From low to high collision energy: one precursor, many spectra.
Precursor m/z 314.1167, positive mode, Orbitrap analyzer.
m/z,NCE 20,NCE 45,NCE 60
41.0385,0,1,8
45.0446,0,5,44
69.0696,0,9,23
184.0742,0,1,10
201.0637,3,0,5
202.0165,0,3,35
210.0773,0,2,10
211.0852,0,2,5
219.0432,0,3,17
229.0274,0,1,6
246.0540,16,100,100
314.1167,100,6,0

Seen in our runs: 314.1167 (C16H17ClN5+) tops the low-energy scan, 246.0540 (C11H9ClN5+) tops the high-energy scan.
PRECURSOR_TYPE: [M+H]+. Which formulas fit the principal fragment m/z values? 246.0540 C11H9ClN5+, 69.0696 C5H9+. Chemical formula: C16H16ClN5. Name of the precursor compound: 1-(2-chlorophenyl)-N-cyclopentyl-1H-pyrazolo[3,4-d]pyrimidin-4-amine. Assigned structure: Clc1ccccc1-n1ncc2c(NC3CCCC3)ncnc21.
